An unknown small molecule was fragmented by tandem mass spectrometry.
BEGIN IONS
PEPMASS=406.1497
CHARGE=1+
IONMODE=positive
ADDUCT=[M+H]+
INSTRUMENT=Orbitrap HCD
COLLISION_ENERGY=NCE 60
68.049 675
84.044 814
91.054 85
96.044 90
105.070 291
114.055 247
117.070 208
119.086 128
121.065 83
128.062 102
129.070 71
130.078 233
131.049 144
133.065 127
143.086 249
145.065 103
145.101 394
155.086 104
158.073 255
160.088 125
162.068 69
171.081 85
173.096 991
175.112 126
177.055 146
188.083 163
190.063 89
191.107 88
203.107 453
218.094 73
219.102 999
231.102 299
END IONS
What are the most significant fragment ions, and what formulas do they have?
219.102 C13H15O3+; 203.107 C13H15O2+; 173.096 C12H13O+; 84.044 C4H6NO+; 68.049 C4H6N+
Best-fit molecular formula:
C20H23NO8
Exam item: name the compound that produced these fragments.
EiM07-16914
What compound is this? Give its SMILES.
C(=O)(O)C(CCC(=O)O)NC(=O)COc1ccc2c(CCC)cc(=O)oc2c1C
